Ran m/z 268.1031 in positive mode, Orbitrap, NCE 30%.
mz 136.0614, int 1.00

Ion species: [M+H]+. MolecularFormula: C10H13N5O4. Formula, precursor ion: C10H14N5O4+. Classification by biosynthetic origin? Carbohydrates; Nucleosides; Purine nucleos(t)ides. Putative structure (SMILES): Nc1ncnc2c1ncn2C1OC(CO)C(O)C1O. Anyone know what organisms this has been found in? Crocus sativus, Ophiocordyceps sinensis, among others.
